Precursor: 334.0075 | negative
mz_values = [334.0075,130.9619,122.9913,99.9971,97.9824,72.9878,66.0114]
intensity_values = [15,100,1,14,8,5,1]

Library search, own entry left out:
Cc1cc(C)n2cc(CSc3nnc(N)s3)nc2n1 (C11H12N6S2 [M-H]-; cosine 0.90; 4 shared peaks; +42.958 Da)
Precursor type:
[M-H]-
Assigned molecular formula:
C12H9N5O3S2
Which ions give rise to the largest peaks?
99.9971 C2H2N3S-, 97.9824 C2N3S-
Count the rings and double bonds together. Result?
11
Which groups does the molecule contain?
thioether; benzene ring
Output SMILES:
n1nc(N)sc1SCc1nc(-c2ccc3c(c2)OCO3)no1
Instrument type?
Bruker timsTOF Pro 2
Collision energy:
20 eV
CCS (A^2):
179.9
